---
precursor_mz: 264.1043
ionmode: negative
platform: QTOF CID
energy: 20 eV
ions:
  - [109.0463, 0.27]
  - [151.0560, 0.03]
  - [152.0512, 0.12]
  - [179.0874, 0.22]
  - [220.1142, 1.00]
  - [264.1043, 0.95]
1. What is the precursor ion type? [M-H]-
2. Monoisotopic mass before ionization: 265.1114
3. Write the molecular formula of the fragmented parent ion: C14H15FNO3-
4. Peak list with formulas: 220.1142 C13H15FNO-; 152.0512 C8H7FNO-; 109.0463 C7H6F-
5. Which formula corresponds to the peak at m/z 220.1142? C13H15FNO-
6. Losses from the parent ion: CO2 (carbon dioxide) to 220.1142
7. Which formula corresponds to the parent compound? C14H16FNO3
8. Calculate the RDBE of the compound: 7
9. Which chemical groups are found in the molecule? carboxylic acid; amide; benzene ring; aryl fluoride
10. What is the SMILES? Cc1cc(C(=O)NC(C)(C(=O)O)C2CC2)ccc1F
11. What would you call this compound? 2-cyclopropyl-2-[(4-fluoro-3-methylphenyl)formamido]propanoic acid
